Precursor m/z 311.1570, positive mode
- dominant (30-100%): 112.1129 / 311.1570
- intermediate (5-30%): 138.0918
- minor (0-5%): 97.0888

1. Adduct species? [M+H-H2O]+
2. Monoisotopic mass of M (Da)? 328.1598
3. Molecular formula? C16H22F2N2O3
4. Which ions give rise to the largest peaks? 138.0918 C8H12NO+, 112.1129 C7H14N+
5. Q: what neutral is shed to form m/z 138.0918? C8H9F2NO
6. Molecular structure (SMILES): CC(C)(O)C1CCCN1C(=O)NCCOc1ccc(F)cc1F
7. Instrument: Bruker timsTOF Pro 2
8. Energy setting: 20 eV
9. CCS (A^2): 169.9
